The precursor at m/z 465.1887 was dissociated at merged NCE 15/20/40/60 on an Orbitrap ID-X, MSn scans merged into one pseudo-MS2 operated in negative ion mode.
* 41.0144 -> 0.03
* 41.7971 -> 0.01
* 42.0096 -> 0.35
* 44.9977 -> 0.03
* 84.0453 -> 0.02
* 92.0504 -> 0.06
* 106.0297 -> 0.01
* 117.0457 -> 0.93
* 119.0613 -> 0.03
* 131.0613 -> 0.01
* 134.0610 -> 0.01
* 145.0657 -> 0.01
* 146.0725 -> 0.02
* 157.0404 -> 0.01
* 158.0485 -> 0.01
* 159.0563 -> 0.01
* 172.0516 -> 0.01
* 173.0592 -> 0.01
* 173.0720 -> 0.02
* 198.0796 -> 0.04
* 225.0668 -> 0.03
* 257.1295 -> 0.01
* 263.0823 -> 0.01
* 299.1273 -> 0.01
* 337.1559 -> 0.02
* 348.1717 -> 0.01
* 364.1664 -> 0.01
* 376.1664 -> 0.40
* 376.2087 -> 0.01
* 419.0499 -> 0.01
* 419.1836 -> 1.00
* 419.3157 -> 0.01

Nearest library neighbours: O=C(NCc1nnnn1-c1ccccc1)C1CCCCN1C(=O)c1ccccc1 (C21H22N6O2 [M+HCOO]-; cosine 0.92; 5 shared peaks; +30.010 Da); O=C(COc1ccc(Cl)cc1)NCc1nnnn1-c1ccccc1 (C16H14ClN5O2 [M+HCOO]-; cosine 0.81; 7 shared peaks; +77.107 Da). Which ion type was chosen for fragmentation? [M+HCOO]-. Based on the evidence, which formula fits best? C22H24N6O3. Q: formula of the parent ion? C23H25N6O5-. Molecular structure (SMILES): C1(C(=O)NCc2nnnn2-c2ccccc2)CCC(=O)N(C)C1c1ccc(OC)cc1.
